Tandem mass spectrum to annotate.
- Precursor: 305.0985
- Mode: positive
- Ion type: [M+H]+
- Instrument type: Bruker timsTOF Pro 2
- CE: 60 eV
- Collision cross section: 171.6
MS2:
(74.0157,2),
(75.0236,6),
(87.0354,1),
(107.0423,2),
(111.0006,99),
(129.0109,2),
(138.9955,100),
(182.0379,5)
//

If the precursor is [M+H]+, then M = 305.0985 - 1.0073 = 304.0912 Da.
Mass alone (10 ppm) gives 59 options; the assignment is C12H15ClF2N4O, error +3.2 ppm, RDBE 6.
Sub-formulas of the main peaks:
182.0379 C9H9ClNO+, loss of C3H7F2N3
138.9955 C7H4ClO+, loss of C5H12F2N4
Which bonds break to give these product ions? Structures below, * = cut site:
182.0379 *CCNC(=O)c1ccc(Cl)cc1
138.9955 *C(=O)c1ccc(Cl)cc1
Note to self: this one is NC(=NCCNC(=O)c1ccc(Cl)cc1)NCC(F)F, C12H15ClF2N4O.
